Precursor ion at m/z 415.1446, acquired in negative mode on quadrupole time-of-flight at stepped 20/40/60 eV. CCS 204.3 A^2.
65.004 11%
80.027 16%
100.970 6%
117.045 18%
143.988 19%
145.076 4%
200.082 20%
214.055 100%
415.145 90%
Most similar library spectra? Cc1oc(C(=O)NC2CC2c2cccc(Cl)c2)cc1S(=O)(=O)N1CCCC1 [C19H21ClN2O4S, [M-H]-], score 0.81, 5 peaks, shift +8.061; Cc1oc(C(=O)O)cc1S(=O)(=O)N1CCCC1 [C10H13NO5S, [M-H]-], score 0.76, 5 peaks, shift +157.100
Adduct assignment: [M-H]-
Mass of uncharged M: 416.1518
Formulas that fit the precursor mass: C20H24N4O4S (+0.1 ppm), C12H26ClFN8O3S (-0.6 ppm), C16H31F2N2O2PS2 (-3.3 ppm); 169 CHNOPSFCl formulas within 10 ppm
Chemical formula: C20H24N4O4S
Groups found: amide, sulfonamide, benzene ring, pyrrolidine, furan, imidazole
Annotation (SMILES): CCn1c(CNC(=O)c2cc(S(=O)(=O)N3CCCC3)c(C)o2)nc2ccccc21
